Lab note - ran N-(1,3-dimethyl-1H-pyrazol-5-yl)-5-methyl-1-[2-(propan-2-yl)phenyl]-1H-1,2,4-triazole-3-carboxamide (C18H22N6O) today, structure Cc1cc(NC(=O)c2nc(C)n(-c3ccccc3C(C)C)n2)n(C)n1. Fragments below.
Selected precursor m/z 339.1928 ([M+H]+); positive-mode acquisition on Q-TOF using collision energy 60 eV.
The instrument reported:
m/z (Th) = 69.044,83.024,91.054,95.061,110.072,119.061,123.043,138.067,172.088,186.103,202.134
Abund = 9,4,14,5,16,4,4,100,13,3,4
ion = -,-,C7H7+,C5H7N2+,C5H8N3+,-,-,C6H8N3O+,-,C11H12N3+,C12H16N3+
CCS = 192.2
